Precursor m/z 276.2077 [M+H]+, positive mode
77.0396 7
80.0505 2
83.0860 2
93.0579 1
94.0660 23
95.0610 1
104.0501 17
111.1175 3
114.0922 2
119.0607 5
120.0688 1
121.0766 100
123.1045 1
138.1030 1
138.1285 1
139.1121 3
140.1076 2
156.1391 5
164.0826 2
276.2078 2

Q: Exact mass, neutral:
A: 275.1998
Q: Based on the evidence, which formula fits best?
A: C16H25N3O
Q: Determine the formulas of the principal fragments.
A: 121.0766 C7H9N2+, 119.0607 C7H7N2+, 104.0501 C7H6N+, 94.0660 C6H8N+, 77.0396 C6H5+
Q: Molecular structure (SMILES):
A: CC1(C)C(C)(C)C1(C)C(=O)NC1CCc2[nH]cnc2C1
Q: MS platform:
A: Bruker timsTOF Pro 2
Q: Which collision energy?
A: 40 eV
Q: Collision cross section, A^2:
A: 173.5
